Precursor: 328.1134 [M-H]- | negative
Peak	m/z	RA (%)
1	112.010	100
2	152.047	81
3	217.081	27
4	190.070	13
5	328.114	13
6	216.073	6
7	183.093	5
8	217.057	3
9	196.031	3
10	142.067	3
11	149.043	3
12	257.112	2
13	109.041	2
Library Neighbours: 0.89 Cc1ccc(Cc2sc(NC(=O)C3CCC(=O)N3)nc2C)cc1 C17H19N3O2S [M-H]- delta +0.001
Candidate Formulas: C11H25Cl2N5S (-0.3 ppm), C10H19N9S2 (+0.6 ppm), C17H19N3O2S (+2.7 ppm), C12H25FNO4PS (-5.8 ppm); 56 CHNOPSFCl formulas within 10 ppm
Formula: C17H19N3O2S
Rdbe: 10
Name: (2R)-N-{4-methyl-5-[(3-methylphenyl)methyl]-1,3-thiazol-2-yl}-5-oxopyrrolidine-2-carboxamide
Smiles: Cc1cccc(Cc2sc(NC(=O)C3CCC(=O)N3)nc2C)c1
Instrument: Bruker timsTOF Pro 2
Collision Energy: 40 eV
Ccs: 189.4
